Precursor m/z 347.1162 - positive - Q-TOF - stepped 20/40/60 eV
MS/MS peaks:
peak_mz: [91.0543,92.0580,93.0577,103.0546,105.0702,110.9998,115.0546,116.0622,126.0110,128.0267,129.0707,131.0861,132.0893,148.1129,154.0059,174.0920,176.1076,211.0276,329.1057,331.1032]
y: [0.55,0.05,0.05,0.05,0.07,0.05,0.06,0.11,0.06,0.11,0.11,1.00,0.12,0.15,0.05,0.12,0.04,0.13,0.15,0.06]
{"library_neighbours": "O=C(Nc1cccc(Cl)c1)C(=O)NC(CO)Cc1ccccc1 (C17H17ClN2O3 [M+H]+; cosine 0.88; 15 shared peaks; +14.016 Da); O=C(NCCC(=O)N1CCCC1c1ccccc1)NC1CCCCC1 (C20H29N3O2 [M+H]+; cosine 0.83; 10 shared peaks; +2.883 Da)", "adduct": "[M+H]+", "formula": "C18H19ClN2O3", "fragments": "329.1057 C18H18ClN2O2+; 211.0276 C9H8ClN2O2+; 148.1129 C10H14N+; 131.0861 C10H11+; 91.0543 C7H7+", "diagnostic_ions": "91.0543 = benzyl/tropylium", "name": "N-(3-chlorophenyl)-N'-(4-hydroxy-2-phenylbutyl)ethanediamide", "smiles": "O=C(NCC(CCO)c1ccccc1)C(=O)Nc1cccc(Cl)c1"}
